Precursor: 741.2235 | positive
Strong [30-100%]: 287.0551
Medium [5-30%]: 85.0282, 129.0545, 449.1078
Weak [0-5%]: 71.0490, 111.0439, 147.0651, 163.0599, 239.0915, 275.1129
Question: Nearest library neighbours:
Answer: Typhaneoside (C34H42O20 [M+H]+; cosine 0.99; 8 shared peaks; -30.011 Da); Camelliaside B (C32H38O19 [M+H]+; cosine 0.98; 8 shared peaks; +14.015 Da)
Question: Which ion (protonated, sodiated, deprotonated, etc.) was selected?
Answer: [M+H]+
Question: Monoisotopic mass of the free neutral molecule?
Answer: 740.2164
Question: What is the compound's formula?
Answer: C33H40O19
Question: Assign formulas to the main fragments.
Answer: 287.0551 C15H11O6+, 129.0545 C6H9O3+, 85.0282 C4H5O2+
Question: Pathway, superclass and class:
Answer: Shikimates and Phenylpropanoids; Flavonoids
Question: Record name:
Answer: Clitorin
Question: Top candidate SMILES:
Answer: CC1OC(OCC2OC(Oc3c(-c4ccc(O)cc4)oc4cc(O)cc(O)c4c3=O)C(OC3OC(C)C(O)C(O)C3O)C(O)C2O)C(O)C(O)C1O
Question: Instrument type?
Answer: Orbitrap ID-X
Question: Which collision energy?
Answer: NCE 20%
